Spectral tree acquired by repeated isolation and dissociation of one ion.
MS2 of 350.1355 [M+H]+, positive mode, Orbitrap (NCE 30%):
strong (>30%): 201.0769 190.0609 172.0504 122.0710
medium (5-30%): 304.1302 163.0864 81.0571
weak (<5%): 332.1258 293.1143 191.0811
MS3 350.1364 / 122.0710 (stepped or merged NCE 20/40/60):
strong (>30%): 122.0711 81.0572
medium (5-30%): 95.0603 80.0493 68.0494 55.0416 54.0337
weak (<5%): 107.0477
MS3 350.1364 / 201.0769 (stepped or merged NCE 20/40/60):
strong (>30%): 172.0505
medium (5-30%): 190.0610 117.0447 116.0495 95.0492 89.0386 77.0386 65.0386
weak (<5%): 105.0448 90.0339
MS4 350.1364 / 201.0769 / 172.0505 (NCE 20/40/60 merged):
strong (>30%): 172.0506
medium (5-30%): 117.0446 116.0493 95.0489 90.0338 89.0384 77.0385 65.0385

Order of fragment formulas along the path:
C17H16N7O2+, minus C11H8N4O2 gives C6H8N3+
C17H16N7O2+, minus C7H7N3O gives C10H9N4O+, minus CH3N gives C9H6N3O+
Determine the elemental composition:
C17H15N7O2
Suggested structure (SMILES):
c1(-c2cccn2C)noc(CNC(=O)c2cnn(-c3ccccc3)n2)n1
